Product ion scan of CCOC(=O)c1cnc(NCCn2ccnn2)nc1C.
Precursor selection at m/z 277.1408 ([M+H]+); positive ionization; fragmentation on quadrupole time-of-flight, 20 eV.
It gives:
mass = [154.0620, 162.0670, 180.0779, 208.1087, 221.1044, 231.0998, 235.1202, 249.1352, 277.1415];
abundance = [4, 12, 84, 100, 18, 9, 7, 8, 3];
Collision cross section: 162.9
